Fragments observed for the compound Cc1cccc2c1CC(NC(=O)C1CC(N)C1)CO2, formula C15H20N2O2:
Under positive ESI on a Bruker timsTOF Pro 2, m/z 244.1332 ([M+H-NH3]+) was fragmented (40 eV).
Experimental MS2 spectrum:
77.039:47 79.054:43 91.055:494 93.070:43 103.055:86 104.063:55 105.070:51 107.050:42 115.055:61 117.070:301 119.086:999 128.063:41 129.070:75 132.057:153 136.053:51 145.065:31 147.081:386
